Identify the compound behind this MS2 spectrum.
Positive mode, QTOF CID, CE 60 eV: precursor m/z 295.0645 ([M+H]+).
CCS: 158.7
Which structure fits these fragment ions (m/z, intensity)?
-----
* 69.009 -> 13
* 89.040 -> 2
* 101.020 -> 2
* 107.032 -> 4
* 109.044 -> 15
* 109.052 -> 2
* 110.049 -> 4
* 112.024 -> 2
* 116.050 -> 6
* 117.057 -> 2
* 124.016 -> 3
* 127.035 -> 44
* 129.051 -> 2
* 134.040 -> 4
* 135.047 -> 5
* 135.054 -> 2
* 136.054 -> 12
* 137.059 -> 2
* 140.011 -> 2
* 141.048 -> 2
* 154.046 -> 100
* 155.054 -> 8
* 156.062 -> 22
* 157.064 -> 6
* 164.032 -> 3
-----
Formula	C12H8F2N4O3
Groups	amide; nitro; benzene ring; pyrazole; aryl fluoride
Smiles	O=C(c1n[nH]cc1[N+](=O)[O-])N1CCc2c(F)cc(F)cc21
